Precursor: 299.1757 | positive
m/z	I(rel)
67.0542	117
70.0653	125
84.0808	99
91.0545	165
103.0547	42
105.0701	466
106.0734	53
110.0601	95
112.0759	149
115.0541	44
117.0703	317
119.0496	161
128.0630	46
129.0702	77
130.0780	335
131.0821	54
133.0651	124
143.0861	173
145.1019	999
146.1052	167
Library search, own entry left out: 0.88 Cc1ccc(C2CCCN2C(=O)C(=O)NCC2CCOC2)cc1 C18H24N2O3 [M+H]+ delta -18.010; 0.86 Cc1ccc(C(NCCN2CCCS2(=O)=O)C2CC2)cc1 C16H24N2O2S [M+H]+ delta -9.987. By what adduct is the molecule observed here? [M+H]+. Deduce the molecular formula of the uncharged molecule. C18H22N2O2. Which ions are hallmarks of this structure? 91.0545 = benzyl/tropylium. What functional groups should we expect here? amide, benzene ring. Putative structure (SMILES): c12ccccc1cc(CC(C)NC(=O)CCNC(C)=O)cc2. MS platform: Bruker timsTOF Pro 2. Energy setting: 40 eV. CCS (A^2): 166.2.
